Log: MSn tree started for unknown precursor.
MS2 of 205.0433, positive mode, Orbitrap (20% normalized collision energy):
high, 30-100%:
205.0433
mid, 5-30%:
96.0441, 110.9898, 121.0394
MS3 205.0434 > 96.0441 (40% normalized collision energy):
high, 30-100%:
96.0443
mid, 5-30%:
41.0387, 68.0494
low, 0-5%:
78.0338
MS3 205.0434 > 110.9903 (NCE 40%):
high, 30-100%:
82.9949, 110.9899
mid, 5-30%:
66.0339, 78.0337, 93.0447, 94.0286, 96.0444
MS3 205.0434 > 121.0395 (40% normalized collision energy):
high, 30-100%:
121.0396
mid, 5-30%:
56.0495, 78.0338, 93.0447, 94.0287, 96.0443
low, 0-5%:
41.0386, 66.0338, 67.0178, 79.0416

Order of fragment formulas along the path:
C10H9N2OS+ -(C5H6N2)-> C5H3OS+
C10H9N2OS+ -(C4H4S)-> C6H5N2O+
Adduct	[M+H]+
Formula	C10H8N2OS
Class	Thiophenes / Thiophene carboxylic acids and derivatives
Smiles	O=C(Nc1cccnc1)c1cccs1
